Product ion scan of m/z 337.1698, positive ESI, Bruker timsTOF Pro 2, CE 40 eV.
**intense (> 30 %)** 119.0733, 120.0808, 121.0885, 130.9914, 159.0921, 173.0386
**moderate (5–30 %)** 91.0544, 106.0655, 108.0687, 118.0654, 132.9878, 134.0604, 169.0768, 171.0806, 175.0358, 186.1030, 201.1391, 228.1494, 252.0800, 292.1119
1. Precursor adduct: [M+H]+
2. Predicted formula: C16H24N4O2S
3. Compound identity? N-{5-[(dimethylamino)methyl]-2-methylphenyl}-1-(propan-2-yl)-1H-pyrazole-4-sulfonamide
4. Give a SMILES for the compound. Cc1ccc(CN(C)C)cc1NS(=O)(=O)c1cnn(C(C)C)c1
